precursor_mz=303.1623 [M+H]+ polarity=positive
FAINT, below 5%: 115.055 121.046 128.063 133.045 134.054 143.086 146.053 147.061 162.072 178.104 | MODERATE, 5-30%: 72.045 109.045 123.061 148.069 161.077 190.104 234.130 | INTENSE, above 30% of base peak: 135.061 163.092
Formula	C16H19FN4O
Fragments	234.130 C14H17FNO+, 163.092 C11H12F+, 148.069 C10H9F+, 135.061 C9H8F+, 109.045 C7H6F+
Diagnostic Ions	109.045 = fluorobenzyl
Smiles	CC1Cc2cc(F)ccc2C(C)N1C(=O)CCn1ccnn1
Instrument	Bruker timsTOF Pro 2
Collision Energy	40 eV
Ccs	176.2
